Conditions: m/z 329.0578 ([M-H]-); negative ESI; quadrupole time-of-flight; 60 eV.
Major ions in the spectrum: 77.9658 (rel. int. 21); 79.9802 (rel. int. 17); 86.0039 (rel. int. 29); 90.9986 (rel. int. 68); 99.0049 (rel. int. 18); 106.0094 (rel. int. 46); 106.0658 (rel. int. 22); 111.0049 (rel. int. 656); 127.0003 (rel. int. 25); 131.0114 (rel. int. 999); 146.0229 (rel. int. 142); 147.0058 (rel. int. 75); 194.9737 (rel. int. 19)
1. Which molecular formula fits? C14H13F3N2O2S
2. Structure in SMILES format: c1c(S(=O)(=O)NCCc2ccc(C)nc2)cc(F)c(F)c1F
